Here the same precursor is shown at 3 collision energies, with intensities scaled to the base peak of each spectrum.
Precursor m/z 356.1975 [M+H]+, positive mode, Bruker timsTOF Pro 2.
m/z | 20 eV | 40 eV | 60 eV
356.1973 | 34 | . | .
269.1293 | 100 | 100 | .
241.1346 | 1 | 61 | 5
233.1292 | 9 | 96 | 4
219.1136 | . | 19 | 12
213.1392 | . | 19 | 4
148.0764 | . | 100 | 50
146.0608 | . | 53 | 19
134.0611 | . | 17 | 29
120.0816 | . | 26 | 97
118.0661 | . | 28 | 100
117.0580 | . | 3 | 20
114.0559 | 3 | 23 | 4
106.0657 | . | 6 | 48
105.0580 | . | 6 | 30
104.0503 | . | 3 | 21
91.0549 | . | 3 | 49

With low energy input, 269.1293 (C16H17N2O2+) is the prominent product ion; with high energy input, 118.0661 (C8H8N+) is.
fragments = 269.1293 C16H17N2O2+, 241.1346 C15H17N2O+, 233.1292 C13H17N2O2+, 219.1136 C12H15N2O2+, 213.1392 C14H17N2+, 148.0764 C9H10NO+, 146.0608 C9H8NO+, 134.0611 C8H8NO+
formula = C20H25N3O3
smiles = Cc1c(NCc2noc3c2CCCC3)cccc1C(=O)N1CCOCC1
